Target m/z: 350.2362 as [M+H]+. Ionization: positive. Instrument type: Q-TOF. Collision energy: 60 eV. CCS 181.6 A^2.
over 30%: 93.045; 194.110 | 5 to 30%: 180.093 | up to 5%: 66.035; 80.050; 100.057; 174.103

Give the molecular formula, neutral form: C18H28FN5O. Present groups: amide, tertiary amine, piperidine, pyrrolidine, pyrimidine. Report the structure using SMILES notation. CN(CC(=O)N1CCCCC1)CC1CC(F)CN1Cc1cncnc1.
